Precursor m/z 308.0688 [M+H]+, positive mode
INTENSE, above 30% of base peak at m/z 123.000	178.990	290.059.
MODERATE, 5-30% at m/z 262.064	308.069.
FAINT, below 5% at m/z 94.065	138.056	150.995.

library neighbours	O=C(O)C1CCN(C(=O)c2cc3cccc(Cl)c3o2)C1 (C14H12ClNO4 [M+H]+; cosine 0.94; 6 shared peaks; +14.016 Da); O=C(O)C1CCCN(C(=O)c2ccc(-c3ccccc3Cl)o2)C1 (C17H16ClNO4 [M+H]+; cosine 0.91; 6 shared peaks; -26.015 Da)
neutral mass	307.0611
formula	C15H14ClNO4
fragments	290.059 C15H13ClNO3+; 178.990 C9H4ClO2+; 123.000 C7H4Cl+
neutral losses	H2O (water) to 290.059
smiles	O=C(O)C1CCCN(C(=O)c2cc3cc(Cl)ccc3o2)C1
name	1-(5-chloro-1-benzofuran-2-carbonyl)piperidine-3-carboxylic acid
instrument	Bruker timsTOF Pro 2
collision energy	20/40/60 eV combined
ccs	168.4
